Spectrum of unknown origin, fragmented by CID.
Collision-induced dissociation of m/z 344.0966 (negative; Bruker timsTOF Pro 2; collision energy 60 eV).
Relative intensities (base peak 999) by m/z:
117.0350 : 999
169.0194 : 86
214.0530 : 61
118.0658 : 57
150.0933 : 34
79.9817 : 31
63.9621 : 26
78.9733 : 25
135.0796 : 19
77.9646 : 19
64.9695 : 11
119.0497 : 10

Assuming [M-H]-, what neutral mass results? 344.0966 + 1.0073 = 345.1039 Da.
Filtering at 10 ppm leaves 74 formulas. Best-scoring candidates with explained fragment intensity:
C11H19N7O2S2 -0.8 ppm, 100%
C18H19NO4S +1.2 ppm, 100%
C15H20FNO5S -2.2 ppm, 100%
C13H20ClN5O2S +3.6 ppm, 100%
While C18H19NO4S and C11H19N7O2S2 explain an equal share of the peaks, the assignment goes to C18H19NO4S (+1.2 ppm, RDBE 10).
Fragment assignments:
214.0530 C9H12NO3S-, loss of C9H6O
169.0194 C7H7NO2S-, loss of C11H11O2
118.0658 C8H8N-, loss of C10H10O4S
117.0350 C8H5O-, loss of C10H13NO3S
79.9817 H2NO2S-, loss of C18H16O2
Possible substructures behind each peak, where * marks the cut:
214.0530 *NS(=O)(=O)c1ccc(CCOC)cc1
117.0350 *c1cc2ccccc2o1
79.9817 *NS(*)(=O)=O
Candidate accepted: COCCc1ccc(S(=O)(=O)NCc2cc3ccccc3o2)cc1, C18H19NO4S.
